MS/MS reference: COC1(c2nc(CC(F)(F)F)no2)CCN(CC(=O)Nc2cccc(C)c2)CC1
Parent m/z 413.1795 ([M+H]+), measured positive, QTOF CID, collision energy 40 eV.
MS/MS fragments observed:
120.081: 0.152 / 205.059: 0.224 / 234.086: 0.100 / 246.086: 0.167 / 248.101: 0.173 / 278.112: 1.000
